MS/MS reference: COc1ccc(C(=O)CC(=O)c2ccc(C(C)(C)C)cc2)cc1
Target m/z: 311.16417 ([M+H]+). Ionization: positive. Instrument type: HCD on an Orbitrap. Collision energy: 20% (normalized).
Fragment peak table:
SMALL PEAKS, ≤ 5 %: 177.05478 [C10H9O3+] | BIG PEAKS, > 30 %: 311.16415 [C20H23O3+], 161.09608 [C11H13O+], 135.04405 [C8H7O2+]
